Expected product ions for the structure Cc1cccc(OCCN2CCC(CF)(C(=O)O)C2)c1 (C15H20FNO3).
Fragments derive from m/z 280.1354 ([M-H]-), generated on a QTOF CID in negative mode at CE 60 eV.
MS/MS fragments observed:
107.0509|1.00 C4H8FO2-
92.0271|0.22 C6H4O-
106.0416|0.14 C7H6O-
106.0500|0.02
CCS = 167.1
